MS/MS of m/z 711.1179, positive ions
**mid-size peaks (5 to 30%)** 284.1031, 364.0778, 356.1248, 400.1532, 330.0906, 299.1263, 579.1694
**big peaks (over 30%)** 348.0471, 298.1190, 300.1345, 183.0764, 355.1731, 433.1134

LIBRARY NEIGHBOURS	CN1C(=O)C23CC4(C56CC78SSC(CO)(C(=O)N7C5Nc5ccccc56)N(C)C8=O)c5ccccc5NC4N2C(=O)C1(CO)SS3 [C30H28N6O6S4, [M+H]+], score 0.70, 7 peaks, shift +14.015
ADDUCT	[M+H]+
FORMULA	C31H30N6O6S4
CLASS	Organoheterocyclic compounds > Indoles and derivatives > Pyrroloindoles
NAME	Chetomin
SMILES	CN1C(=O)C2(Cc3cn(C45CC67SSC(CO)(C(=O)N6C4Nc4ccccc45)N(C)C7=O)c4ccccc34)SSC1(CO)C(=O)N2C
MAIN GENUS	Chaetomium
INSTRUMENT	Orbitrap ID-X
COLLISION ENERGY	NCE 15
